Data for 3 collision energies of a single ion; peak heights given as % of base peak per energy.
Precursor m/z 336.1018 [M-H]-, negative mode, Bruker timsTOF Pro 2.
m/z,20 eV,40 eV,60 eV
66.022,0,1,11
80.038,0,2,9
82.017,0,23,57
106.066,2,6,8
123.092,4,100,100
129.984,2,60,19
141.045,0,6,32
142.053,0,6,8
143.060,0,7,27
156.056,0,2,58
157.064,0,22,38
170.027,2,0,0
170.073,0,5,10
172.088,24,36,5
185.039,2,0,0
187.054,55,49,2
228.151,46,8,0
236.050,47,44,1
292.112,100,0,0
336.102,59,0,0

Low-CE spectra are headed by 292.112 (C14H18N3O2S-); high-CE spectra are headed by 123.092 (C7H11N2-).
Key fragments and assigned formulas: 292.112 C14H18N3O2S-, 236.050 C10H10N3O2S-, 187.054 C7H11N2O2S-, 129.984 C3H2N2O2S-, 123.092 C7H11N2-. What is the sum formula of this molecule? C15H19N3O4S. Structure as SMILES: CC(C)Cn1cnc(S(=O)(=O)N(C)c2ccccc2C(=O)O)c1.
